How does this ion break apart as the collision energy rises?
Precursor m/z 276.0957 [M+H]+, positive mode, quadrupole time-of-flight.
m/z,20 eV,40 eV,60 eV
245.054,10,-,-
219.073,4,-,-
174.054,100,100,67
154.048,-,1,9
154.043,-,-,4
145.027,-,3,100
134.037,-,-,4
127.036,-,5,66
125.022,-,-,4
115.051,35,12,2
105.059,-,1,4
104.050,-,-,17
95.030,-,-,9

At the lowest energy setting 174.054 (C8H7F3N+) is the base peak; at the highest, 145.027 (C7H4F3+) is.
What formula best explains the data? C11H12F3N3O2. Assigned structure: C(Nc1cccc(C(F)(F)F)c1)C(=O)NC(=O)NC.
